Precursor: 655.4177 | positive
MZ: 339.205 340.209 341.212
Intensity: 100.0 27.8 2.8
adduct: [2M+Na]+
formula: C19H28N2O2
instrument: Bruker timsTOF Pro 2
collision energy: 20 eV
ccs: 262.3
